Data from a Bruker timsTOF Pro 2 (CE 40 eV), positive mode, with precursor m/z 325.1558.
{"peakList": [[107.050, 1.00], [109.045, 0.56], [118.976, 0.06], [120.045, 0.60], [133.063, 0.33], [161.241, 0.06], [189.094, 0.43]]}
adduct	[M+H-NH3]+
neutral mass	341.1739
fragments	189.094 C12H13O2+; 120.045 C7H6NO+; 107.050 C7H7O+
formula	C19H23N3O3
rdbe	10
smiles	C(C)Oc1ccc(CC(CNC(=O)Nc2ccccc2)C(N)=O)cc1
name	2-[(4-ethoxyphenyl)methyl]-3-[(phenylcarbamoyl)amino]propanamide
